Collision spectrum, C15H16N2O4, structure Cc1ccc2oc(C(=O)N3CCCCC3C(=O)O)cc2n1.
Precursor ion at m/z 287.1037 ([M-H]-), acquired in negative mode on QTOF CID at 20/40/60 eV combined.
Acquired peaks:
above 30% of base peak at m/z 132.045 [C8H6NO-] 243.114 [C14H15N2O2-].
5-30% at m/z 122.061 [C7H8NO-] 287.103 [C15H15N2O4-].
below 5% at m/z 134.061 [C8H8NO-] 160.040 [C9H6NO2-] 215.119 [C13H15N2O-] 228.090 [C13H12N2O2-].
CCS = 235.1
